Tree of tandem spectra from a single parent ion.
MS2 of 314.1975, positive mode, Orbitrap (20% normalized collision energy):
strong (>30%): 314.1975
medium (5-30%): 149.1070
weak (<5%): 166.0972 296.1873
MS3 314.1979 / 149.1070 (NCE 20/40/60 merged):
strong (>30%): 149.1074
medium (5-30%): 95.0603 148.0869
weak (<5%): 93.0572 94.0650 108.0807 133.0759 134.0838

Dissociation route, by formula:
C17H24N5O+, minus C8H11N3O gives C9H13N2+
1. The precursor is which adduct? [M+H]+
2. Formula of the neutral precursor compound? C17H23N5O
3. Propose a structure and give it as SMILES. CN(C)c1ccnc(C(=O)N2CCCCC2c2ccnn2C)c1
